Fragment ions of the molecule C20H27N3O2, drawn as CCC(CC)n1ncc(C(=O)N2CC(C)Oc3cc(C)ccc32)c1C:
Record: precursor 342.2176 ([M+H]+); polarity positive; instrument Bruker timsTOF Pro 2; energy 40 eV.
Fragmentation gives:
High [over 30%]: m/z 109.040 [C5H5N2O+], 162.092 [C10H12NO+], 164.108 [C10H14NO+]
Mid [5 to 30%]: m/z 134.061 [C8H8NO+], 255.114 [C15H15N2O2+], 272.140 [C15H18N3O2+]
Low [up to 5%]: m/z 120.082 [C8H10N+], 134.097 [C9H12N+], 147.069 [C9H9NO+], 149.084 [C9H11NO+], 179.119 [C10H15N2O+], 214.074 [C12H10N2O2+], 215.081
CCS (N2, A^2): 185.4
